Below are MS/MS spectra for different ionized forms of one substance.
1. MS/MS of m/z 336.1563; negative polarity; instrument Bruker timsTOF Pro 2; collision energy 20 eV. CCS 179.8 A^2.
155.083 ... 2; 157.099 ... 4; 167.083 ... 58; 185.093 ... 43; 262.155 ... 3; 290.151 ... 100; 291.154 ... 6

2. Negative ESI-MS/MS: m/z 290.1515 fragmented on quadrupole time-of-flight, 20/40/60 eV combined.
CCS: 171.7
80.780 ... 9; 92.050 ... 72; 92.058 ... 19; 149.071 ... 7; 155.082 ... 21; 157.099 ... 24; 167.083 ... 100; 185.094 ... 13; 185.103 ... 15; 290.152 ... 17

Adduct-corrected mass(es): 291.1581 from 336.1563 as [M+HCOO]-; 291.1588 from 290.1515 as [M-H]-.
- Based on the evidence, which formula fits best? C15H21N3O3
- Which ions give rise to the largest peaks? from the [M+HCOO]- precursor, 290.151 C15H20N3O3-, 185.093 C8H13N2O3-, 167.083 C8H11N2O2-, 157.099 C7H13N2O2-
- SMILES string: O=C1C(O)CCCCN1CC(=O)NCCc1ccncc1
